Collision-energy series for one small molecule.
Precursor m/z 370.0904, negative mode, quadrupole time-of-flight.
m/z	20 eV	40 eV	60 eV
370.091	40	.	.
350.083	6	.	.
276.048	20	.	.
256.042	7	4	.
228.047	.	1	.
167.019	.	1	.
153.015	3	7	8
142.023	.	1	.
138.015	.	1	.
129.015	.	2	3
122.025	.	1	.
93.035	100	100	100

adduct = [M-H]-
fragments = 276.048 C14H8F2NO3-, 93.035 C6H5O-
formula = C20H15F2NO4
smiles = O=C(NC1COc2cc(F)cc(F)c21)c1occc1COc1ccccc1
